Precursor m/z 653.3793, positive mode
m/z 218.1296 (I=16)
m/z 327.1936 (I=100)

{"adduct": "[2M+H]+", "formula": "C17H22N6O", "smiles": "c1[nH]nc(C2CC2)c1C(=O)N1CCCC1Cn1cc(C2CC2)nn1", "instrument": "Bruker timsTOF Pro 2", "collision_energy": "20 eV", "ccs": "250.5"}
